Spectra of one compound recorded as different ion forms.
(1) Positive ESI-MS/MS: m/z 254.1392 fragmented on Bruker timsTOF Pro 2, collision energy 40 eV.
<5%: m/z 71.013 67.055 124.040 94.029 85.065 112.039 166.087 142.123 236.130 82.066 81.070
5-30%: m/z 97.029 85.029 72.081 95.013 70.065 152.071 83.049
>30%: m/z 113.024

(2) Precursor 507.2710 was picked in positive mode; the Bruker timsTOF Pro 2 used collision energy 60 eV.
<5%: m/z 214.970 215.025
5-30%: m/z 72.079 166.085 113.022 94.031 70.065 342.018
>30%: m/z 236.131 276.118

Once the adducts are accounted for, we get 253.1319 from 254.1392 as [M+H]+, 253.1319 from 507.2710 as [2M+H]+.
FORMULA	C13H19NO4
FRAGMENTS	from the [M+H]+ precursor, 113.024 C5H5O3+, 97.029 C5H5O2+, 95.013 C5H3O2+, 85.029 C4H5O2+, 72.081 C4H10N+
SMILES	O=C(O)C1CC1C(=O)N(CC1CCOC1)C1CC1
